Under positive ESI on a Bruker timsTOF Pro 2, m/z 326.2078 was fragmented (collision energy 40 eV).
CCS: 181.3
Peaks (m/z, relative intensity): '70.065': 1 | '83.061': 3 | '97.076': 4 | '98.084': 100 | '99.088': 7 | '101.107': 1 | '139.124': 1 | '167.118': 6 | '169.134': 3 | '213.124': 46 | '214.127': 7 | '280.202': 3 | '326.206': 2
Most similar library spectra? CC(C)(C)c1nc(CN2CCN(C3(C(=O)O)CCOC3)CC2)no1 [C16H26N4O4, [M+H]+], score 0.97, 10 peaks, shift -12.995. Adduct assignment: [M+H]+. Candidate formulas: C16H33ClFNS (-0.3 ppm), C16H27N3O4 (+1.1 ppm), C13H28FN3O5 (-2.4 ppm), C17H23N7 (-3.0 ppm); 22 CHNOPSFCl formulas within 10 ppm. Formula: C16H27N3O4. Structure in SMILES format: O=C(CN1CCN(C2(C(=O)O)CCOC2)CC1)N1CCCCC1.
